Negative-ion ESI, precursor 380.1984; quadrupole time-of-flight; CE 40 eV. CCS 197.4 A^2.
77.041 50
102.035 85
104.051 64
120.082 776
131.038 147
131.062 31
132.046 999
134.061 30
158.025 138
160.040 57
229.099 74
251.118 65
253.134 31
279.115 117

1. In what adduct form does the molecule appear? [M-H]-
2. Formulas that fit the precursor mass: C22H27N3O3 (+1.1 ppm), C19H28FN3O4 (-1.9 ppm), C12H25F6N7 (-4.9 ppm), C22H30ClF2N (+5.8 ppm), C19H37Cl2NS (+8.7 ppm); 50 CHNOPSFCl formulas within 10 ppm
3. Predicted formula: C22H27N3O3
4. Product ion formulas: 279.115 C17H15N2O2-; 158.025 C9H4NO2-; 132.046 C8H6NO-; 131.038 C8H5NO-; 120.082 C8H10N-
5. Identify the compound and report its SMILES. Cc1cccc(NC(=O)CNc2ccccc2C(=O)N2CCCC2CO)c1C
